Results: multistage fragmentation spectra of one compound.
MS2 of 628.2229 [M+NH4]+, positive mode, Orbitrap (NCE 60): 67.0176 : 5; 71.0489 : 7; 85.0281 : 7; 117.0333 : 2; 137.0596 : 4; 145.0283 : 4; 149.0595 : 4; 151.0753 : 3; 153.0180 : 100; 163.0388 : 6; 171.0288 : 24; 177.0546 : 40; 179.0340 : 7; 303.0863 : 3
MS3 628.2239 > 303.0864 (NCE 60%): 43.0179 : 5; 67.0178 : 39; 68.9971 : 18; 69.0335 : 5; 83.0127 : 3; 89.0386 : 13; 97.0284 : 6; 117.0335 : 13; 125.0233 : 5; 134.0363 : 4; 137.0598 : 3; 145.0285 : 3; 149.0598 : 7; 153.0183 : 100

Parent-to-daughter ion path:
C28H38NO15+ -(C12H23NO9)-> C16H15O6+
{"formula": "C28H34O15", "np_class": "Shikimates and Phenylpropanoids / Flavonoids", "name": "hesperidin", "smiles": "COc1ccc(C2CC(=O)c3c(O)cc(OC4OC(COC5OC(C)C(O)C(O)C5O)C(O)C(O)C4O)cc3O2)cc1O"}
